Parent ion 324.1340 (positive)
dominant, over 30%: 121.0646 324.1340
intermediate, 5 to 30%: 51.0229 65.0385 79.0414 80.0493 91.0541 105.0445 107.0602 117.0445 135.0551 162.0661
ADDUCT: [M+H]+
NEUTRAL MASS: 323.1270
FORMULA: C18H17N3O3
FRAGMENTS: 162.0661 C8H8N3O+; 121.0646 C8H9O+; 91.0541 C7H7+; 79.0414 C5H5N+; 65.0385 C5H5+
GROUPS: amide, methoxy, benzene ring, pyridine
SMILES: COc1ccccc1CCC(=O)Nc1cc(-c2cccnc2)no1
NAME: 3-(2-METHOXYPHENYL)-N-[3-(PYRIDIN-3-YL)-1,2-OXAZOL-5-YL]PROPANAMIDE
INSTRUMENT: Orbitrap ID-X, MSn scans merged into one pseudo-MS2
COLLISION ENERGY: stepped or merged NCE 20/40/45/60
